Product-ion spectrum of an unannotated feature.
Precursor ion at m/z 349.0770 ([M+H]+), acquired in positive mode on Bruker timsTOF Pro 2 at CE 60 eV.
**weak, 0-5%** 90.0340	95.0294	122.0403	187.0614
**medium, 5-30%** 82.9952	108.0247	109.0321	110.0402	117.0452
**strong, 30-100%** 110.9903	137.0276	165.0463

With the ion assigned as [M+H]+, the free molecule has mass 349.0770 - 1.0073 = 348.0697.
Mass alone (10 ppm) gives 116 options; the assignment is C15H13FN4O3S, error +1.4 ppm, RDBE 11.
How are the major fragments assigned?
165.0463 C8H6FN2O+, loss of C7H8N2O2S
122.0403 C7H5FN+, loss of C8H9N3O3S
117.0452 C7H5N2+, loss of C8H9FN2O3S
110.0402 C6H5FN+, loss of C9H9N3O3S
108.0247 C6H3FN+, loss of C9H11N3O3S
95.0294 C6H4F+, loss of C9H10N4O3S
82.9952 C4H3S+, loss of C11H11FN4O3
Structure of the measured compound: methyl N-[2-fluoro-5-({[5-(thiophen-3-yl)-1,2,4-oxadiazol-3-yl]methyl}amino)phenyl]carbamate, C15H13FN4O3S, COC(=O)Nc1cc(NCc2noc(-c3ccsc3)n2)ccc1F.
